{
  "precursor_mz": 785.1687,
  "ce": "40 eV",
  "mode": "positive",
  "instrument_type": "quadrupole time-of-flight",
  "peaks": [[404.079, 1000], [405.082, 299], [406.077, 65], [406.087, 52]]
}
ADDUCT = [2M+Na]+
FORMULA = C18H15N5O3S
FRAGMENTS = 404.079 C18H15N5NaO3S+
